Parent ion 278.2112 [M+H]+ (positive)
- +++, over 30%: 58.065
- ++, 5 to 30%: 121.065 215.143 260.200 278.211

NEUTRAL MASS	277.2042
FORMULA	C17H27NO2
FRAGMENTS	260.200 C17H26NO+, 215.143 C15H19O+, 58.065 C3H8N+
NEUTRAL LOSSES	H2O (water) to 260.200
SMILES	COc1ccc(C(CN(C)C)C2(O)CCCCC2)cc1
NAME	venlafaxine
INSTRUMENT	Orbitrap ID-X
COLLISION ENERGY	NCE 20
